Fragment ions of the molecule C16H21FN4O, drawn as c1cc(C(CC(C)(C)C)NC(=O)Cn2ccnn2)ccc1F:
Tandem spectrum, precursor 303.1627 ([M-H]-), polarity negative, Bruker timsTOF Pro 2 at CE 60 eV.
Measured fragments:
mz: [68.0259, 80.0505, 95.0283, 96.0322, 96.0826, 97.0400, 175.0677, 203.0621]
rel_int: [999, 342, 195, 103, 87, 372, 200, 840]
annotation: ["C2H2N3-", null, "C6H4F-", null, "C6H10N-", null, null, null]
Collision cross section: 175.1
